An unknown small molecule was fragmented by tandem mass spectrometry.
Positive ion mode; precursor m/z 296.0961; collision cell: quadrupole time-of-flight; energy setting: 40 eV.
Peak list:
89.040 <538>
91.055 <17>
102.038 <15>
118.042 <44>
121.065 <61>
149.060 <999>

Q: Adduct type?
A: [M+H]+
Q: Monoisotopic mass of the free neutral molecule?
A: 295.0878
Q: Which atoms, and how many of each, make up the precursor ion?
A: C14H18NO4S+
Q: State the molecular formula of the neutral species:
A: C14H17NO4S
Q: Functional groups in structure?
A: carboxylic acid, amide, methoxy, thioether, benzene ring
Q: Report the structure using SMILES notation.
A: COCc1ccc(C(=O)NC2(C(=O)O)CCSC2)cc1
